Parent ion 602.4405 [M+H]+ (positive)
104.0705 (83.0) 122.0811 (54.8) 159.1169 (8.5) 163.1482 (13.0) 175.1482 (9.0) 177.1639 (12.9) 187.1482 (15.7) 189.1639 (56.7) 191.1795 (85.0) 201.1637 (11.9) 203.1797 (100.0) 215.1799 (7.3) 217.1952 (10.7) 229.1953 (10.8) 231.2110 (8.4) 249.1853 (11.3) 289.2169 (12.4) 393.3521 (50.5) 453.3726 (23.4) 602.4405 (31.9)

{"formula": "C36H59NO6", "smiles": "C=C(C)C1CCC2(C(=O)OCC(N)(CO)CO)CCC3(C)C(CCC4C5(C)CCC(OC(C)=O)C(C)(C)C5CCC43C)C12", "instrument": "Orbitrap ID-X", "collision_energy": "NCE 20"}
